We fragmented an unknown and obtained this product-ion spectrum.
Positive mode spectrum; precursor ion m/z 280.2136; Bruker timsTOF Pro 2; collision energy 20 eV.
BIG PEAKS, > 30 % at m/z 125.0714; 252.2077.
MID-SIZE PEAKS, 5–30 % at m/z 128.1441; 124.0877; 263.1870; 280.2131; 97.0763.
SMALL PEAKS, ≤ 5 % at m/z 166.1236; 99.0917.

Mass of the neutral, [M+H]+ basis: 280.2136 - 1.0073 = 279.2063 Da
The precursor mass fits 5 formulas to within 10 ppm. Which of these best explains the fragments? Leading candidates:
C14H25N5O +1.5 ppm, 100%
C11H26FN5O2 -2.6 ppm, 41%
C12H30N3O2P -4.4 ppm, 41%
C13H30ClN3O -5.1 ppm, 16%
C13H29NO5 +6.3 ppm, 16%
The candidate C14H25N5O wins on explained fragment intensity; error +1.5 ppm, RDBE 5.
Annotated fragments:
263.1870 C14H23N4O+, loss of ammonia (H3N)
128.1441 C8H18N+, loss of C6H8N4O
Substructure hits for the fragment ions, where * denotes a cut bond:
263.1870 *CCCn1cc(C(=O)NCCCC2CCCC2)nn1
128.1441 *NCCCC1CCCC1
Correct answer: NCCCn1cc(C(=O)NCCCC2CCCC2)nn1 with formula C14H25N5O
